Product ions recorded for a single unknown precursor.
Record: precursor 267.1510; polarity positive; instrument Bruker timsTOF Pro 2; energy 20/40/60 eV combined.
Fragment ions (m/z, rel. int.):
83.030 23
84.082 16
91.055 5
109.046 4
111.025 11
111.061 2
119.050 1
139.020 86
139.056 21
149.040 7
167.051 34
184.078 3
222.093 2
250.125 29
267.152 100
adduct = [M+H]+
formula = C14H19FN2O2
smiles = CCOc1c(F)cccc1C(=O)NCC1CCCN1
